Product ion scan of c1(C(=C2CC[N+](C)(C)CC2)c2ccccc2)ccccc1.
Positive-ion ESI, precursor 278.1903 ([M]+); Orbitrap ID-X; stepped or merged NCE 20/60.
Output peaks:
| m/z | rel. int. | ion |
|---|---|---|
| 42.034 | 20 | C2H4N+ |
| 58.065 | 713 | C3H8N+ |
| 91.054 | 97 |  |
| 129.069 | 24 | C10H9+ |
| 278.190 | 999 | C20H24N+ |
